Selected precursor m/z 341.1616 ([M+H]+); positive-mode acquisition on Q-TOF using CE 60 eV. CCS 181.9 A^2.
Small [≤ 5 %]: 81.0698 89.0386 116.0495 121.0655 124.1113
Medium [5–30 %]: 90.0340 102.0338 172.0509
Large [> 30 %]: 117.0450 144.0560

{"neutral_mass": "340.1535", "candidate_formulas": "C17H28Cl2F2 (+2.1 ppm), C18H20N4O3 (+2.3 ppm), C12H22F2N4O5 (-4.4 ppm), C18H23ClF2N2 (+7.5 ppm), C13H18F2N8O (-8.3 ppm); 48 CHNOPSFCl formulas within 10 ppm", "formula": "C18H20N4O3", "fragments": "172.0509 C9H6N3O+, 144.0560 C8H6N3+, 102.0338 C7H4N+, 90.0340 C6H4N+, 89.0386 C7H5+", "smiles": "O=C(O)C1CC2CCCCC2N1C(=O)c1ccc(-c2ncn[nH]2)cc1"}
